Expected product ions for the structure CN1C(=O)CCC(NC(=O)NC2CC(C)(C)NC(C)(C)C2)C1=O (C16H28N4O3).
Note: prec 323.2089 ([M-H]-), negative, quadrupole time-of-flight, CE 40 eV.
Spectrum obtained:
MZ | 113.035 | 141.067 | 181.134 | 210.161 | 223.181 | 238.156 | 250.157 | 266.187
Int. | 3 | 22 | 3 | 10 | 8 | 100 | 99 | 27
ion | C4H5N2O2- | C6H9N2O2- | C10H17N2O- | C11H20N3O- | C13H23N2O- | C12H20N3O2- | C13H20N3O2- | C14H24N3O2-
CCS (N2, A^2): 187.2
